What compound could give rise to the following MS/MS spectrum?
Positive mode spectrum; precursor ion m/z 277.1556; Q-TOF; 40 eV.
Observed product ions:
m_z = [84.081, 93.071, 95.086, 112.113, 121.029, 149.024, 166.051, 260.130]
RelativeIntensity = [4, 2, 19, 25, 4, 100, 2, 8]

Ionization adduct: [M+H]+
Calc. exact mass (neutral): 276.1474
Can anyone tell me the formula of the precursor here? C15H21N2O3+
Major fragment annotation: 260.130 C15H18NO3+; 149.024 C8H5O3+; 121.029 C7H5O2+; 112.113 C7H14N+; 95.086 C7H11+; 84.081 C5H10N+
What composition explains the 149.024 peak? C8H5O3+
Which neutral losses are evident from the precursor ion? H3N (ammonia) to 260.130
Which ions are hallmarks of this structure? 84.081 = tetrahydropyridinium (piperidine type)
What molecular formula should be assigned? C15H20N2O3
Total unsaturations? 7
List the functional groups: amide, primary amine, benzene ring, piperidine
Assigned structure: CC(N)C1CCCCN1C(=O)c1cccc2c1OCO2
